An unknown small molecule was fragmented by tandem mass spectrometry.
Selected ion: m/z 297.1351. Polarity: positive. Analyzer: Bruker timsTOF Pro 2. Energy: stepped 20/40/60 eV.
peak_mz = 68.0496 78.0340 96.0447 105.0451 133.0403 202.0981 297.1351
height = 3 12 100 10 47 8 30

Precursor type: [M+H]+. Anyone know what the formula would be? C16H16N4O2. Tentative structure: Cn1cc(C#N)cc1C(=O)N1CCC(Oc2cccnc2)C1.
